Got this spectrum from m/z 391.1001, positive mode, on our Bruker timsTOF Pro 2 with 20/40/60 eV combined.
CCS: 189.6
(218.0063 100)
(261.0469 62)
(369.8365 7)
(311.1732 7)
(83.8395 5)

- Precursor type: [M+H]+
- Formula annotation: C15H22N2O6S2
- Annotation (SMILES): Cc1c(C(=O)O)cccc1S(=O)(=O)N1CCCC(S(=O)(=O)N(C)C)C1
